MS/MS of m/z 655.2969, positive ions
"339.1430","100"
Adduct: [2M+Na]+
Formula: C16H20N4O3
Fragments: 339.1430 C16H20N4NaO3+
Instrument: Bruker timsTOF Pro 2
Collision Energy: 40 eV
Ccs: 248.0
